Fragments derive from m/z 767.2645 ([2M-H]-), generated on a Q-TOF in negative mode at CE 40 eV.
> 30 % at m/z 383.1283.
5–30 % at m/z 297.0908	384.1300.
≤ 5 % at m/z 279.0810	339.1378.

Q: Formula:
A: C17H24N2O6S
Q: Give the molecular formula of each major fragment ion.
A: 383.1283 C17H23N2O6S-; 297.0908 C13H17N2O4S-; 279.0810 C13H15N2O3S-
Q: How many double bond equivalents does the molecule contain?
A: 7
Q: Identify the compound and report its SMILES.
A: CC(C)OC1CCN(C(=O)CNS(=O)(=O)c2ccc(C(=O)O)cc2)CC1
